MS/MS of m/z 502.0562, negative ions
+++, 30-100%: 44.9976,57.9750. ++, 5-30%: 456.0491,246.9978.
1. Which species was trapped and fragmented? [M+HCOO]-
2. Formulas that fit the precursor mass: C14H14F3N3O11 (-0.1 ppm), C18H17F2N3O5S2 (+0.5 ppm), C15H18F2NO11P (-1.2 ppm), C17H13ClN9O3P (+2.7 ppm), C13H18ClFN5O8P (+3.2 ppm); 174 CHNOPSFCl formulas within 5 ppm
3. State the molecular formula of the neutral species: C18H17F2N3O5S2
4. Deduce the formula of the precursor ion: C19H18F2N3O7S2-
5. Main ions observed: 456.0491 C18H16F2N3O5S2-
6. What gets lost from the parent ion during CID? CH2O2 (formic acid from the adduct) to 456.0491
7. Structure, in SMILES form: COc1ccc(CN(c2ncns2)S(=O)(=O)c2cc(F)c(CO)cc2F)c(OC)c1
8. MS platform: Orbitrap ID-X
9. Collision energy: NCE 15%
